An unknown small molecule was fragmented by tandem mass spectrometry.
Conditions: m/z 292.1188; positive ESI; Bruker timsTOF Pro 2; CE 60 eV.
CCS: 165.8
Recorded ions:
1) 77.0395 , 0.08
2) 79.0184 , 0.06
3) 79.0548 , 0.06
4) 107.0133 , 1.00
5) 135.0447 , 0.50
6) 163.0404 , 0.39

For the [M+H]+ case the neutral comes to 292.1188 - 1.0073 = 291.1115 Da.
Taking C15H17NO5 from the 29 candidates at 10 ppm (+2.9 ppm error, RDBE 8).
Identify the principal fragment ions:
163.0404 C9H7O3+, loss of C6H11NO2
135.0447 C8H7O2+, loss of C7H11NO3
107.0133 C6H3O2+, loss of C9H15NO3
79.0184 C5H3O+, loss of C10H15NO4
77.0395 C6H5+, loss of C9H13NO5; phenyl
Assign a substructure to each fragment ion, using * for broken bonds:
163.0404 *C(=O)c1ccc2c(c1)OCCO2
135.0447 *c1ccc2c(c1)OCCO2
Our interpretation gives rac-(1R,2S)-2-(2,3-dihydro-1,4-benzodioxine-6-amido)cyclopentane-1-carboxylic acid (C15H17NO5): O=C(NC1CCCC1C(=O)O)c1ccc2c(c1)OCCO2
